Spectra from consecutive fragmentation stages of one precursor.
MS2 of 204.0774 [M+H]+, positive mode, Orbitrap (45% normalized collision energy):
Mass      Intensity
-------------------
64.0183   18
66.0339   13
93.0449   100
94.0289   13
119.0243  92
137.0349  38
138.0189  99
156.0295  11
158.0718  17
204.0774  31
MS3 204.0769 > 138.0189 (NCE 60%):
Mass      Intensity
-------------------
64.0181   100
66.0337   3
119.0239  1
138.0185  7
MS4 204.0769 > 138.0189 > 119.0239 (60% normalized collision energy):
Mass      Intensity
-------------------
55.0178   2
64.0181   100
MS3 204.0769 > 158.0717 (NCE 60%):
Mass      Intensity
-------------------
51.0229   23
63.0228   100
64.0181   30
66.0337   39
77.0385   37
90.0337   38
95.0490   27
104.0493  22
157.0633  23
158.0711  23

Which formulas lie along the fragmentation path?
C10H10N3O2+ -(CH2O2)-> C9H8N3+
- From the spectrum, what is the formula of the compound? C10H9N3O2
- Propose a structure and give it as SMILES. n12cc(C(=O)O)ccc1nnc2C1CC1
